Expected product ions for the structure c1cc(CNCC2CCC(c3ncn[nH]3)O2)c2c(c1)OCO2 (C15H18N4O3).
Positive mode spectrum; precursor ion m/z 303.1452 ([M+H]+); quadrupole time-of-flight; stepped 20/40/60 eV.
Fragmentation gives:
+++ (above 30% of base peak): 135.0453 [C8H7O2+] 303.1460 [C15H19N4O3+] | ++ (5-30%): 77.0400 [C6H5+] 79.0558 [C6H7+] 105.0349 [C7H5O+] | + (below 5%): 152.0827 [C7H10N3O+]
Collision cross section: 167.5
